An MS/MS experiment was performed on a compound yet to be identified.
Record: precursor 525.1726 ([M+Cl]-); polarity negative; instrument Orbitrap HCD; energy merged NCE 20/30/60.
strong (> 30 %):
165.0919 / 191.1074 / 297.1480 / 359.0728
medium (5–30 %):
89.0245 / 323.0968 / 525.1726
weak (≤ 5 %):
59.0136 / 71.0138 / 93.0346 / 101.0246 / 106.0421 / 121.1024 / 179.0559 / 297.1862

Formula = C22H34O12
Smiles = CC1=C(C(=O)OC2OC(COC3OC(CO)C(O)C(O)C3O)C(O)C(O)C2O)C(C)(C)CC=C1
Name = jasminoside R
Reported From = Gardenia jasminoides
